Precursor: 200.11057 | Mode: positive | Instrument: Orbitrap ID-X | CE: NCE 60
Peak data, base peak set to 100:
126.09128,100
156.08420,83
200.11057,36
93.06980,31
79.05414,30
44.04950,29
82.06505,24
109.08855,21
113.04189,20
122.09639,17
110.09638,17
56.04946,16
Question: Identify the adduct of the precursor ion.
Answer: [M+H]+
Question: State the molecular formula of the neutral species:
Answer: C10H17NOS
Question: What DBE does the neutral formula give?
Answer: 3
Question: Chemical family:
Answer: Organoheterocyclic compounds / Azaspirodecane derivatives
Question: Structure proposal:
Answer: C1CN2CCC1C1(CSC(C)O1)C2
Question: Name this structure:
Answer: Cevimeline
